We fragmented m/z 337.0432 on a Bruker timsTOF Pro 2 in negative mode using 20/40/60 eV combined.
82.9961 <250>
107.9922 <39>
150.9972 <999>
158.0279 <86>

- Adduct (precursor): [M-H]-
- Molecular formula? C13H14N4O3S2
- SMILES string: N#CC1CCC(S(=O)(=O)NCc2noc(-c3cccs3)n2)C1
